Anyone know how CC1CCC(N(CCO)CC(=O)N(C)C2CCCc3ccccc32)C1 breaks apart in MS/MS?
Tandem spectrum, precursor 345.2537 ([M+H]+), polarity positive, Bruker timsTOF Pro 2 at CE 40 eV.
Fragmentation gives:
mzs: [74.0602, 83.0857, 91.0544, 116.0618, 129.0705, 131.0863, 133.0977, 156.1392, 175.0885, 215.1760]
intensities: [31, 3, 11, 3, 3, 100, 13, 26, 2, 2]
annotation: ["C3H8NO+", "C6H11+", "C7H7+", "C9H8+", "C10H9+", "C10H11+", "C5H13N2O2+", "C9H18NO+", null, "C11H23N2O2+"]
CCS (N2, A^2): 186.0
